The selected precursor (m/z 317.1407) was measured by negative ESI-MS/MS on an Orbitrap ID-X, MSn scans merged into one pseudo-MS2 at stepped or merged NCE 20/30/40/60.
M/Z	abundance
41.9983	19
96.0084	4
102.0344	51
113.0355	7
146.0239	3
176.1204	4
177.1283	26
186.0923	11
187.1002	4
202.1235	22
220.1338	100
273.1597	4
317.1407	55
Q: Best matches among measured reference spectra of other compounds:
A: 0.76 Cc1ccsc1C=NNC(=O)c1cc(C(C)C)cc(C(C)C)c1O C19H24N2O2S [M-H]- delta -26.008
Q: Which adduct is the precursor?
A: [M-H]-
Q: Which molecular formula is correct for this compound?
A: C19H18N4O
Q: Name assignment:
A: 4-CYANO-N-{[1-(PROPAN-2-YL)-1H-1,3-BENZODIAZOL-5-YL]METHYL}BENZAMIDE
Q: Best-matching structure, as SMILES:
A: CC(C)n1cnc2cc(CNC(=O)c3ccc(C#N)cc3)ccc21
